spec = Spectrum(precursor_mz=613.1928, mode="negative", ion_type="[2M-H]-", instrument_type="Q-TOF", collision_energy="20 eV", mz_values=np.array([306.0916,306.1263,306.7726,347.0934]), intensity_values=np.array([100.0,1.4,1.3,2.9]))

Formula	C14H17N3O3S
Precursor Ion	C28H33N6O6S2-
Fragments	306.0916 C14H16N3O3S-
Rdbe	8
